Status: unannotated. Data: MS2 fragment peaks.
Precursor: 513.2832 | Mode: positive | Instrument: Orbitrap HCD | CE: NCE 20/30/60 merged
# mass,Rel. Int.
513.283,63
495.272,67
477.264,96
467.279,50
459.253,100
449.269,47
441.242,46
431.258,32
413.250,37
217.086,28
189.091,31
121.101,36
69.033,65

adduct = [M+H-2H2O]+
formula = C30H44O9
groups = carboxylic acid, ketone, alcohol, steroid-type tetracycle
smiles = CC(CC(=O)CC(C)(O)C1CC(=O)C2(C)C3=C(C(=O)C(O)C12C)C1(C)CCC(O)C(C)(C)C1CC3O)C(=O)O
name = 20-Hydroxylganoderic acid G
main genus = Ganoderma
